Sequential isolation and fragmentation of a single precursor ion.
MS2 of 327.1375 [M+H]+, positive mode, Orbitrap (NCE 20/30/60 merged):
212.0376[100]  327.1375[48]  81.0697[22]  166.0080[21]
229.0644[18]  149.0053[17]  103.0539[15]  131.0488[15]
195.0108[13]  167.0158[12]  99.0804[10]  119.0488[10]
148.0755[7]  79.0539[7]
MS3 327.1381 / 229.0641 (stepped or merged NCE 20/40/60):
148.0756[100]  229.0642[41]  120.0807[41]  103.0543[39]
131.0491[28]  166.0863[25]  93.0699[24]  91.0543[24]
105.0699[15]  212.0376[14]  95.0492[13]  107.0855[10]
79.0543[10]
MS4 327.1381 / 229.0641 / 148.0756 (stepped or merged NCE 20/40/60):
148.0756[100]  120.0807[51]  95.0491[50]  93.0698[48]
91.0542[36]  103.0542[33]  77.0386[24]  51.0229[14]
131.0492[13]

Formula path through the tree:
C15H23N2O4S+, minus C6H10O gives C9H13N2O3S+, minus H3NO2S gives C9H10NO+
- From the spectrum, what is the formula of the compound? C15H22N2O4S
- Structure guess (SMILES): Cc1cc(C(=O)NC2CCCOCC2)cc(S(N)(=O)=O)c1C
